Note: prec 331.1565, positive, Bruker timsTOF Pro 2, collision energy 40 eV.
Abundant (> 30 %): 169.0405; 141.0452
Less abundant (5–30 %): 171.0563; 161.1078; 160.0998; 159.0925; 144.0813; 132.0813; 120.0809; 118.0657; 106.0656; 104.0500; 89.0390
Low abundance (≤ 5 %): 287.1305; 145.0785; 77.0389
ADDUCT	[M+H]+
NEUTRAL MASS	330.1481
PRECURSOR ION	C20H19N4O+
FRAGMENTS	169.0405 C10H5N2O+; 161.1078 C10H13N2+; 141.0452 C9H5N2+
FORMULA	C20H18N4O
RDBE	14
GROUPS	aniline nitrogen, nitrile, benzene ring, piperazine
SMILES	N#Cc1nc(-c2ccccc2)oc1N1CCN(c2ccccc2)CC1
